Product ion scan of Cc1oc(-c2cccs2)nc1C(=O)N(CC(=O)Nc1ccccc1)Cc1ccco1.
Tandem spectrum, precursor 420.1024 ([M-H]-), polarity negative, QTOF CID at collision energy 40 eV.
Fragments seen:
strong (>30%): 92.051 [C6H6N-] 172.078
medium (5-30%): 82.996 [C4H3S-] 148.023 [C8H6NS-] 164.017 [C8H6NOS-] 174.043 [C9H6N2O2-] 175.051 [C9H7N2O2-] 192.012 [C9H6NO2S-] 217.061 [C11H9N2O3-] 327.045 [C16H11N2O4S-]
weak (<5%): 136.029
CCS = 206.7
